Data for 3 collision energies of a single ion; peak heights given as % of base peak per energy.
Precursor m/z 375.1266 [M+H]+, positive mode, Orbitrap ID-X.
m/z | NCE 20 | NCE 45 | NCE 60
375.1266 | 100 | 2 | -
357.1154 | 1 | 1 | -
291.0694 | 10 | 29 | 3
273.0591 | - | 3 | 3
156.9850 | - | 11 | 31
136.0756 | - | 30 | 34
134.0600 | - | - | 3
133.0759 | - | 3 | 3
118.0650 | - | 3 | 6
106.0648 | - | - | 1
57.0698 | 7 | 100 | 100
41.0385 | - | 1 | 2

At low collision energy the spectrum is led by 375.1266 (C20H21ClFN2O2+); at high energy, 57.0698 (C4H9+) takes over.
{"fragments": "291.0694 C15H13ClFN2O+; 156.9850 C7H3ClFO+; 57.0698 C4H9+", "formula": "C20H20ClFN2O2", "smiles": "CC(C)(C)C(=O)N1CCc2ccc(NC(=O)c3ccc(F)cc3Cl)cc21"}
